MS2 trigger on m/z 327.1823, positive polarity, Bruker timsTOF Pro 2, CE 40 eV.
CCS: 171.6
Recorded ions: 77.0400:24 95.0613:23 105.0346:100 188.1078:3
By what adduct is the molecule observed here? [M+H]+
Monoisotopic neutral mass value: 326.1743
Formula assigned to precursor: C18H23N4O2+
Write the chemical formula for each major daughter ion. 188.1078 C12H14NO+; 105.0346 C7H5O+; 95.0613 C5H7N2+; 77.0400 C6H5+
Can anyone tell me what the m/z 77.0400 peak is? C6H5+
How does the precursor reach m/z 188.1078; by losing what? C6H9N3O
Marker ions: 105.0346 = benzoyl, 77.0400 = phenyl
Which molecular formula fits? C18H22N4O2
What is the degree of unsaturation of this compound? 10
Functional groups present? amide, benzene ring, piperidine, pyrazole
What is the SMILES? Cn1nccc1CNC(=O)C1CCN(C(=O)c2ccccc2)CC1
